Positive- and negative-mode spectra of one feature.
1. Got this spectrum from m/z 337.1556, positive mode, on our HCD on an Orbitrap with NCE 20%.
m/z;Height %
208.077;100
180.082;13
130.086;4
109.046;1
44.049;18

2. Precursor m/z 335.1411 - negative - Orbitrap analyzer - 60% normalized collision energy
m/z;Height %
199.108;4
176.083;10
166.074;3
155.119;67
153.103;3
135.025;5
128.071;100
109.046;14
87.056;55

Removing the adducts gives 336.1483 from 337.1556 as [M+H]+; 336.1484 from 335.1411 as [M-H]-.
Q: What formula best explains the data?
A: C17H21FN2O4
Q: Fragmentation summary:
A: from the [M-H]- precursor, 155.119 C8H15N2O-, 135.025 C8H4FO-, 128.071 C6H10NO2-, 109.046 C7H6F-, 87.056 C3H7N2O-
Q: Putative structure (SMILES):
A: O=C(Cc1ccccc1F)N(C)CC(=O)N1CCCC(C(=O)O)C1
